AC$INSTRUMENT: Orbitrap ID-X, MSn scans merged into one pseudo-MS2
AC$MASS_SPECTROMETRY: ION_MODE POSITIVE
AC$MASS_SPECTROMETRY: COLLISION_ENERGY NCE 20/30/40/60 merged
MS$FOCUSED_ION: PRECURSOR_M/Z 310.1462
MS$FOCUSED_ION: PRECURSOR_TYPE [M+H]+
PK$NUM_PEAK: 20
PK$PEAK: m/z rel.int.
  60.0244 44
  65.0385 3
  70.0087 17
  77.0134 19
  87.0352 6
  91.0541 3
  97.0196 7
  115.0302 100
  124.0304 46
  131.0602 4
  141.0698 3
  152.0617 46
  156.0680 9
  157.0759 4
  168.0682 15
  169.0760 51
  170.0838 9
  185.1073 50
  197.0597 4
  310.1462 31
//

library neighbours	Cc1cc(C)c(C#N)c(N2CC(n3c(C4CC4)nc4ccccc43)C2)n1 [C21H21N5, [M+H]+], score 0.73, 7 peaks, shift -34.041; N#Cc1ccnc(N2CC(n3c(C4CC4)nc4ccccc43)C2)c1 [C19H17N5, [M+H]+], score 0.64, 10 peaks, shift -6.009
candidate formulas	C17H16FN5 (-0.2 ppm), C9H20FN7O2S (+1.9 ppm), C16H23NO3S (-3.0 ppm); 13 CHNOPSFCl formulas within 5 ppm
formula	C17H16FN5
precursor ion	C17H17FN5+
smiles	Fc1cnc(N2CC(n3c(C4CC4)nc4ccccc43)C2)nc1
